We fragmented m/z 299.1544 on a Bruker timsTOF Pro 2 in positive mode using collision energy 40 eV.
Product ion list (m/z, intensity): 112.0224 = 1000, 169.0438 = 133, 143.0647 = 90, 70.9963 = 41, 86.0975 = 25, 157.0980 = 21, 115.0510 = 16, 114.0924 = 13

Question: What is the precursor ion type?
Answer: [M+H]+
Question: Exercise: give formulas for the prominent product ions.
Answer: 169.0438 C7H9N2OS+; 143.0647 C6H11N2S+; 112.0224 C5H6NS+
Question: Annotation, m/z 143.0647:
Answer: C6H11N2S+
Question: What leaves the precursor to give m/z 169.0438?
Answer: C6H14N2O
Question: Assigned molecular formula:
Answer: C13H22N4O2S
Question: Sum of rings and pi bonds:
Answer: 5
Question: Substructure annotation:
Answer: amide, urea, thiazole
Question: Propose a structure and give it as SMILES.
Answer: CCCNC(=O)C(C)NC(=O)N(C)Cc1csc(C)n1
